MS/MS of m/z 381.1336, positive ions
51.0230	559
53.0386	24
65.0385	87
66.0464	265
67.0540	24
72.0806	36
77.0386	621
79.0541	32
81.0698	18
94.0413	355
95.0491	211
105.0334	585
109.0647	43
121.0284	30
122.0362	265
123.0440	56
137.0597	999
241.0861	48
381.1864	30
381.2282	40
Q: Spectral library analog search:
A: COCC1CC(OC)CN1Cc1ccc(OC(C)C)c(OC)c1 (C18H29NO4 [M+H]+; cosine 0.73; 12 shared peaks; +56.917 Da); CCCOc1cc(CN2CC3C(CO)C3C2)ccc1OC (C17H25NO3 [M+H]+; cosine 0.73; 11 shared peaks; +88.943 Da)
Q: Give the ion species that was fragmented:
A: [M+H-H2O]+
Q: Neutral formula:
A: C22H22O7
Q: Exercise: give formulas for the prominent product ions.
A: 137.0597 C8H9O2+, 105.0334 C7H5O+, 94.0413 C6H6O+, 77.0386 C6H5+, 51.0230 C4H3+
Q: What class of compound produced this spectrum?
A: Benzene and substituted derivatives / Benzoic acids and derivatives
Q: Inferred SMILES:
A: COC1C=C(COC(=O)c2ccccc2)C(O)C(OC(=O)c2ccccc2)C1O
Q: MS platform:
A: Orbitrap ID-X, MSn scans merged into one pseudo-MS2
Q: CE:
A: NCE 20/30/40/60 merged
